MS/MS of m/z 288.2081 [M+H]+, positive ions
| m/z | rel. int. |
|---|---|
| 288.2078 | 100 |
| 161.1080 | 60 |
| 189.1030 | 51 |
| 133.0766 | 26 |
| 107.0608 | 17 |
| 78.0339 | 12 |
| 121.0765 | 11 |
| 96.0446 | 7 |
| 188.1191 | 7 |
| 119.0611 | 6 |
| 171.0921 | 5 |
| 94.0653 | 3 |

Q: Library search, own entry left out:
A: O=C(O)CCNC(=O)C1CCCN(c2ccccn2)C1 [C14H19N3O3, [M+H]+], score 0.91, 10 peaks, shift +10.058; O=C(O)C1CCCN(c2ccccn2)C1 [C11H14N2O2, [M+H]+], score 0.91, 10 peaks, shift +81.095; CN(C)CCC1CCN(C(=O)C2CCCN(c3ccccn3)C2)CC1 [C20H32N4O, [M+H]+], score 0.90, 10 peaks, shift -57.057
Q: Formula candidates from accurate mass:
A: C14H26FN3O2 (-0.3 ppm), C17H25N3O (+3.7 ppm), C14H29N3OS (-8.0 ppm), C10H22FN9 (+9.1 ppm); 8 CHNOPSFCl formulas within 10 ppm
Q: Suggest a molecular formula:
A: C17H25N3O
Q: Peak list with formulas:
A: 189.1030 C11H13N2O+; 161.1080 C10H13N2+; 133.0766 C8H9N2+; 107.0608 C6H7N2+; 78.0339 C5H4N+
Q: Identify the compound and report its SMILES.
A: O=C(NCC1CCCC1)C1CCCN(c2ccccn2)C1
Q: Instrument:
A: Bruker timsTOF Pro 2
Q: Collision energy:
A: stepped 20/40/60 eV
Q: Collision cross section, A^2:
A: 171.5
